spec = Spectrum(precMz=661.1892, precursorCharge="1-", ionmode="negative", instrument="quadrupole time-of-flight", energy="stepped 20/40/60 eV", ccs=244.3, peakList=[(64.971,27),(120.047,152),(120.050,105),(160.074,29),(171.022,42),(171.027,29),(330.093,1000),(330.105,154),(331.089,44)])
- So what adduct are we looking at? [2M-H]-
- What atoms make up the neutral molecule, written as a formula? C16H17N3O3S
- Structural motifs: amide, sulfonamide, benzene ring, pyridine
- What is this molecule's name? 1-benzoyl-N-[(pyridin-3-yl)methyl]azetidine-3-sulfonamide
- What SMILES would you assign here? O=C(c1ccccc1)N1CC(S(=O)(=O)NCc2cccnc2)C1
